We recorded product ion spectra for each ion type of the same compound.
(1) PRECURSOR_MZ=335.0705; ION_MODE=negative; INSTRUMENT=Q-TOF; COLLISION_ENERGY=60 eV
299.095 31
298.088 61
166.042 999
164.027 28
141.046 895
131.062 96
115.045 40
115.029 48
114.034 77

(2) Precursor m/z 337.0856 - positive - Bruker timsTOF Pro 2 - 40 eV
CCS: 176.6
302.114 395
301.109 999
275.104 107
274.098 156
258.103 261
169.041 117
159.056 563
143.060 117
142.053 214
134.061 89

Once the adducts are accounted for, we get 336.0778 from 335.0705 as [M-H]-; 336.0783 from 337.0856 as [M+H]+.
{"formula": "C18H13ClN4O", "fragments": "from the [M-H]- precursor, 299.095 C18H11N4O-, 141.046 C9H5N2-, 131.062 C8H7N2-, 115.029 C7H3N2-", "smiles": "Cc1cccc2c(=O)[nH]c(C(Cl)=Cc3cnn4ccccc34)nc12"}
